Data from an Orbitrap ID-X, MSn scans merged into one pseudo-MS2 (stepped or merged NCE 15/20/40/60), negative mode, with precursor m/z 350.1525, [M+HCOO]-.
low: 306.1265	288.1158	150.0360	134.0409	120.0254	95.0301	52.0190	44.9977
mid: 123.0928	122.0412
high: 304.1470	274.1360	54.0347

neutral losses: CH2O2 (formic acid from the adduct) to 304.1470
formula: C16H20FN3O2
smiles: CC(C)c1cc(C(=O)NC(CO)c2ccc(F)cc2)n(C)n1
